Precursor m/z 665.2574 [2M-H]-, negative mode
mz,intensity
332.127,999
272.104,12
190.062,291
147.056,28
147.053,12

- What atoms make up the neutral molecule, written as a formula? C16H19N3O5
- Peak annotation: 332.127 C16H18N3O5-, 190.062 C9H8N3O2-
- Substructure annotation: carboxylic acid, amide, benzene ring, imidazole
- Structure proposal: n1(C)c(=O)[nH]c2ccc(C(=O)NC3(CC(=O)O)CCOCC3)cc21
- Instrument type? Bruker timsTOF Pro 2
- CE: stepped 20/40/60 eV
- CCS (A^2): 239.2
